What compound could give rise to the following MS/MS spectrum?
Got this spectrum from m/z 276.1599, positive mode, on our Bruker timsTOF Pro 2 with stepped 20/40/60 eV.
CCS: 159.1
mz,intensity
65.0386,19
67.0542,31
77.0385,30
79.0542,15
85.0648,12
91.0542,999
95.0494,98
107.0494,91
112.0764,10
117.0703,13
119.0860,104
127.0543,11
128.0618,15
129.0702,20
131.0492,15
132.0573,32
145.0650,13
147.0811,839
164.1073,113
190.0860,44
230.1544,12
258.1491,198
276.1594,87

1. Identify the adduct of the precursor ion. [M+H]+
2. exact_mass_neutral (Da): 275.1521
3. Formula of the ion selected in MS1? C16H22NO3+
4. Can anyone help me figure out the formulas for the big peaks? 258.1491 C16H20NO2+, 147.0811 C10H11O+, 91.0542 C7H7+
5. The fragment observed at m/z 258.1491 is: C16H20NO2+
6. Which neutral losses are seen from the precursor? H2O (water) to 258.1491
7. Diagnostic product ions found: 91.0542 = benzyl/tropylium, 77.0385 = phenyl
8. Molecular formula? C16H21NO3
9. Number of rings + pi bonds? 7
10. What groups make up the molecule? amide; alcohol; benzene ring
11. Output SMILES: C1CCC(O)(C(=O)NC(C)C2COc3ccccc32)C1
